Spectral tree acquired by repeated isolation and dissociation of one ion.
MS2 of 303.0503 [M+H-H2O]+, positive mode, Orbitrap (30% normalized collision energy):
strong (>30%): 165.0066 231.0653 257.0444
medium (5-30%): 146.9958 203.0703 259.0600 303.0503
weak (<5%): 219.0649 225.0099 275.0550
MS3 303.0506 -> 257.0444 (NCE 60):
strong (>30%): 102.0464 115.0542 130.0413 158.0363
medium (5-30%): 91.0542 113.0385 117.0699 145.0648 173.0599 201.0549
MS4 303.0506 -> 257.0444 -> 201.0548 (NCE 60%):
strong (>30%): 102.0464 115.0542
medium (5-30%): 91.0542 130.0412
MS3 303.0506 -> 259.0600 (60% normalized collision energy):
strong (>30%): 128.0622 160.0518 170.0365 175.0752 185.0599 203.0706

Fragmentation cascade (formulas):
C15H11O7+ -(CH2O2)-> C14H9O5+ -(C2O2)-> C12H9O3+
C15H11O7+ -(CO2)-> C14H11O5+
Question: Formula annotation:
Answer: C15H12O8
Question: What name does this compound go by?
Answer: alternarian acid
Question: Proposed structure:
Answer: COc1cc(O)c(C(=O)O)c(-c2c(C)cc(C(=O)O)oc2=O)c1
